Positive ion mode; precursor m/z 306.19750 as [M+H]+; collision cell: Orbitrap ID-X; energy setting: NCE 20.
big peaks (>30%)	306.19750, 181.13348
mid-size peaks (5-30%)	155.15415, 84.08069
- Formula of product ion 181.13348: C10H17N2O+
- Give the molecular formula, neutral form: C17H24FN3O
- Structure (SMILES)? Cc1c(F)cccc1NC(=O)N1CCC(CN2CCCC2)C1
